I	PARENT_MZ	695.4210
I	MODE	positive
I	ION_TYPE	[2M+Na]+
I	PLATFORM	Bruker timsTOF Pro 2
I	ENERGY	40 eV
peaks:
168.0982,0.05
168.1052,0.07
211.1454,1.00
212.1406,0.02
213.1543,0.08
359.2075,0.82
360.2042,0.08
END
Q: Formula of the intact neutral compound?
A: C17H28N4O3
Q: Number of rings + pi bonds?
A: 6
Q: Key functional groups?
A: amide; tertiary amine
Q: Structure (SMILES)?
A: CC(C)(C)c1nc(CN2CCCN(C(=O)C3CCCO3)CC2)no1
